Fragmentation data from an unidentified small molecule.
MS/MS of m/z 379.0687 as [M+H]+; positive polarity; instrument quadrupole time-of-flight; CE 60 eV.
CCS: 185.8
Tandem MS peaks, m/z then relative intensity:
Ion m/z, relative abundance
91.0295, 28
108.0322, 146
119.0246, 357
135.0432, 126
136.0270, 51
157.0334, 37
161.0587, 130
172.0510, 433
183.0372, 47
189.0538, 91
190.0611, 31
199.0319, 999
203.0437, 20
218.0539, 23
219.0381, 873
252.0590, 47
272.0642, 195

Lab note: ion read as [M+H]+, so M = 379.0687 - 1.0073 = 378.0614 Da.
Of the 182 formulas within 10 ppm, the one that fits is C13H13F3N4O4S (+1.2 ppm, RDBE 8).
Subformula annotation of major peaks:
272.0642 C11H9F3N3O2+, loss of C2H5NO2S
190.0611 C9H8N3O2+, loss of C4H6F3NO2S
172.0510 C9H6N3O+, loss of C4H8F3NO3S
108.0322 C5H4N2O+, loss of C8H10F3N2O3S
Substructures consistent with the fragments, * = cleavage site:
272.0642 *CC(*)c1nc(-c2ccnc(OCC(F)(F)F)c2)no1
Structure: CN1CCC(c2nc(-c3ccnc(OCC(F)(F)F)c3)no2)S1(=O)=O (C13H13F3N4O4S).
